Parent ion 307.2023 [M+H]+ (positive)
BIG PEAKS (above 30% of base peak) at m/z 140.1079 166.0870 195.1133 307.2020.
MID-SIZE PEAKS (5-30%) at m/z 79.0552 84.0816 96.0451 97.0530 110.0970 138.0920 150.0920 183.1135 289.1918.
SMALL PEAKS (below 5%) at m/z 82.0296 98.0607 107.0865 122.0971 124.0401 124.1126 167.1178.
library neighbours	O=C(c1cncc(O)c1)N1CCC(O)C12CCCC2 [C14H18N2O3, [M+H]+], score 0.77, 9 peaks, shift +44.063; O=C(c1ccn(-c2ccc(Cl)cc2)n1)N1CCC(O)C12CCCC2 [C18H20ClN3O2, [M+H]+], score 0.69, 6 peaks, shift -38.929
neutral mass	306.1943
candidate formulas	C17H26N2O3 (+2.2 ppm), C15H28F2N2S (+2.9 ppm), C10H23FN8O2 (+7.3 ppm), C14H30N2O3S (-8.8 ppm); 14 CHNOPSFCl formulas within 10 ppm
formula	C17H26N2O3
smiles	c1(C(=O)N2CCC(O)C23CCCC3)oc(CC(C)C)nc1C
instrument	Bruker timsTOF Pro 2
collision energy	40 eV
ccs	180.9
